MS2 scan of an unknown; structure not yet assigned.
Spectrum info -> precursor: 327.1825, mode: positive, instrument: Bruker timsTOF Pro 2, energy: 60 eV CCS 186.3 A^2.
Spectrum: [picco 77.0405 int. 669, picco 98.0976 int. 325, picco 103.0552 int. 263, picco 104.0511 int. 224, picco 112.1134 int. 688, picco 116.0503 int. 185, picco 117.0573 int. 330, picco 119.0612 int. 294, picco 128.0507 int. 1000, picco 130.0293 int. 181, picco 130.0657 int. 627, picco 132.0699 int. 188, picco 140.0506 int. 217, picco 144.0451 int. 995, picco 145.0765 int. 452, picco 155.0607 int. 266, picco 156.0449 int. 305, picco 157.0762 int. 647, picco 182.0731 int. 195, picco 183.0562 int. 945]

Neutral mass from [M+H]+: 327.1825 - 1.0073 = 326.1752 Da.
The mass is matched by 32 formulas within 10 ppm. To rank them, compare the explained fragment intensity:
C18H22N4O2 +2.9 ppm, 100%
C13H20F2N8 -8.2 ppm, 95%
C11H22N10S +0.8 ppm, 79%
C11H19FN10O +7.6 ppm, 79%
C18H22N4O2 accounts for the largest share of fragment intensity and is selected (+2.9 ppm, RDBE 10).
Diagnostic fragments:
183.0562 C11H7N2O+, loss of C7H16N2O
157.0762 C10H9N2+, loss of C8H14N2O2
128.0507 C9H6N+, loss of C9H17N3O2
112.1134 C7H14N+, loss of C11H9N3O2
77.0405 C6H5+, loss of C12H18N4O2; phenyl
Substructures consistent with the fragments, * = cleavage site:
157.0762 *Cn1cc(*)c(-c2ccccc2)n1
77.0405 *c1ccccc1
Taken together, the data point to CC1CCN(C(=O)Cn2cc(C(N)=O)c(-c3ccccc3)n2)CC1 (C18H22N4O2).
